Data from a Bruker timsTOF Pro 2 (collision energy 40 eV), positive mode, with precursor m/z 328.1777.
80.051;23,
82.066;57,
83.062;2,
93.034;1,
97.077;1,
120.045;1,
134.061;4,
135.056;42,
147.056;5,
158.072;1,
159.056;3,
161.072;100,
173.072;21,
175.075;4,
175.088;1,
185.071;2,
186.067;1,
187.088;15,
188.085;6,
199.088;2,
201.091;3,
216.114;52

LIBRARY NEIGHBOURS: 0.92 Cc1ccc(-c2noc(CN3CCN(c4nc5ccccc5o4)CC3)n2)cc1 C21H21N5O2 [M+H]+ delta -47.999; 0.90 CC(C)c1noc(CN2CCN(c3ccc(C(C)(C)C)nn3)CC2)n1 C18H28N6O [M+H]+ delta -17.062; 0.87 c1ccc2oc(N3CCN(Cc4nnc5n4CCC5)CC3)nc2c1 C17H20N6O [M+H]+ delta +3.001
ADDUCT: [M+H]+
FORMULA: C17H21N5O2
GROUPS: tertiary amine; benzene ring; piperazine
NAME: 2-(4-{[3-(propan-2-yl)-1,2,4-oxadiazol-5-yl]methyl}piperazin-1-yl)-1,3-benzoxazole
SMILES: CC(C)c1noc(CN2CCN(c3nc4ccccc4o3)CC2)n1
